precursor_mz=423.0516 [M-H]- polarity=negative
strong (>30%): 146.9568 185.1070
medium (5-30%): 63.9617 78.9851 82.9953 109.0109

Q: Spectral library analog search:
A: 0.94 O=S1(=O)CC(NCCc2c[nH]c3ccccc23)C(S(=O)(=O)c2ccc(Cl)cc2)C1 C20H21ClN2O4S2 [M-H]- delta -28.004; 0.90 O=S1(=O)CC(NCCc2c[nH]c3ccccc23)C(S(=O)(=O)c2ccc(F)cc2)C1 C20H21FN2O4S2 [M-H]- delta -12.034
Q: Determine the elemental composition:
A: C18H20N2O4S3
Q: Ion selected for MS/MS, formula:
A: C18H19N2O4S3-
Q: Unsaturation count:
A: 10
Q: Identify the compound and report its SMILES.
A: O=S1(=O)CC(NCCc2c[nH]c3ccccc23)C(S(=O)(=O)c2cccs2)C1
Q: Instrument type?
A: Orbitrap ID-X
Q: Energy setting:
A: NCE 30
